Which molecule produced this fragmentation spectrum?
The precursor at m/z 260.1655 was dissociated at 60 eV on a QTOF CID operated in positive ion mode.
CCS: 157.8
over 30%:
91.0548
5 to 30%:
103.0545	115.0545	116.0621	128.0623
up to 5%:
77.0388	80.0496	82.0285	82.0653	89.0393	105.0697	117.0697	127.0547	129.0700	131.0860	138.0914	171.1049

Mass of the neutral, [M+H]+ basis: 260.1655 - 1.0073 = 259.1582 Da
Neutral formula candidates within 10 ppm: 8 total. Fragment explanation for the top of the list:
C9H21N7S +1.2 ppm, 60%
C16H21NO2 +3.8 ppm, 100%
C6H19F2N7O2 +5.4 ppm, 61%
C9H18FN7O +9.8 ppm, 82%
Fragment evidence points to C16H21NO2; deviation +3.8 ppm, 7 rings plus double bonds.
Fragments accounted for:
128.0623 C10H8+, loss of C6H14NO2
116.0621 C9H8+, loss of C7H14NO2
115.0545 C9H7+, loss of C7H15NO2
103.0545 C8H7+, loss of C8H15NO2
91.0548 C7H7+, loss of C9H15NO2; benzyl/tropylium
Substructures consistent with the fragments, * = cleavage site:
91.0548 *Cc1ccccc1
The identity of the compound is O=C(N1CCC(CO)C1)C1(Cc2ccccc2)CC1, formula C16H21NO2.
